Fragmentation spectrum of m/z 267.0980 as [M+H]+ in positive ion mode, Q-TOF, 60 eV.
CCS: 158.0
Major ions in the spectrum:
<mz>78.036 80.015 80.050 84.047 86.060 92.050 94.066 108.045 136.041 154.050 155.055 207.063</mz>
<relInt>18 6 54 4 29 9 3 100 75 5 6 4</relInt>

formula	C12H14N2O5
smiles	O1CCN(C(=O)c2coc(C3CC3)n2)C(C(=O)O)C1
